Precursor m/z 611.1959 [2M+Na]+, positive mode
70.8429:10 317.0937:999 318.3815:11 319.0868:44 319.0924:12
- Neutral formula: C14H18N2O3S
- MS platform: Bruker timsTOF Pro 2
- Collision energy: 60 eV
- Collision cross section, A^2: 231.8
